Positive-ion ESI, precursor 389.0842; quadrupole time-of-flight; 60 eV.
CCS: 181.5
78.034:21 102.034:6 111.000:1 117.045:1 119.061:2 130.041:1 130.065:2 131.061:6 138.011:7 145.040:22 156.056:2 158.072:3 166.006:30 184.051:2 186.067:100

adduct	[M+H]+
neutral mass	388.0761
candidate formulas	C16H22ClN2O3PS (-2.1 ppm), C18H17ClN4O2S (+2.2 ppm), C14H23Cl2FN2O3S (-5.5 ppm), C13H20ClF6O2P (-6.3 ppm), C19H18ClN2O3P (+6.6 ppm); 199 CHNOPSFCl formulas within 10 ppm
formula	C18H17ClN4O2S
groups	amide, benzene ring, pyridine, pyrazole, aryl chloride
smiles	Cc1c(C(=O)Nc2ccc(Cl)c(CS(C)=O)c2)cnn1-c1ccccn1
